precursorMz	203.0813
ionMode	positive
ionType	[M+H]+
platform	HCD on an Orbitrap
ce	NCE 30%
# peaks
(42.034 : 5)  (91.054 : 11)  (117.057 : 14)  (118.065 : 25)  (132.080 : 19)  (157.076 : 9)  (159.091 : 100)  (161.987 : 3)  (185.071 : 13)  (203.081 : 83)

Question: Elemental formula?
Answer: C11H10N2O2
Question: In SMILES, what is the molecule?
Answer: Cn1ncc(C(=O)O)c1-c1ccccc1
